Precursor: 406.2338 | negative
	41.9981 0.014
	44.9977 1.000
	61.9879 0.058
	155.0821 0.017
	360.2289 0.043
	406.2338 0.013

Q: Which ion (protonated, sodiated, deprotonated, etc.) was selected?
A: [M+HCOO]-
Q: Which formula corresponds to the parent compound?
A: C20H31N3O3
Q: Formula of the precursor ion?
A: C21H32N3O5-
Q: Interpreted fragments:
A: 360.2289 C20H30N3O3-
Q: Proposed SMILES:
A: COc1ccc(CC2CCN(C(=O)NCCNC(=O)C(C)C)CC2)cc1
Q: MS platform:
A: Orbitrap ID-X
Q: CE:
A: merged NCE 15/20/60
